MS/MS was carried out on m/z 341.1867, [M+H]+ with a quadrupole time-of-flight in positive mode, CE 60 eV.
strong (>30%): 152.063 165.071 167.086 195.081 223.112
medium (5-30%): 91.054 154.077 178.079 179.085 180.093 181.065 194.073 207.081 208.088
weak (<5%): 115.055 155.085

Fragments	223.112 C16H15O+, 167.086 C13H11+, 165.071 C13H9+
Diagnostic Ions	91.054 = benzyl/tropylium
Formula	C20H24N2O3
Smiles	COCC(N)C(=O)NCc1ccc(-c2ccc3c(c2)CC(C)O3)cc1
Name	2-amino-3-methoxy-N-{[4-(2-methyl-2,3-dihydro-1-benzofuran-5-yl)phenyl]methyl}propanamide
